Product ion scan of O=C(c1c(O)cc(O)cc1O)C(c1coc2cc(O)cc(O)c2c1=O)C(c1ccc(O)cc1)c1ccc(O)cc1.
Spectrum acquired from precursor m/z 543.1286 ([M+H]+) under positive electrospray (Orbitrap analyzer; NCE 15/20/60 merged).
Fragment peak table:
strong (>30%): 199.0755 [C13H11O2+]
medium (5-30%): 181.0650 [C13H9O+] 191.0339 [C10H7O4+]
weak (<5%): 153.0697 [C12H9+] 171.0806 [C12H11O+] 345.0607 [C17H13O8+]
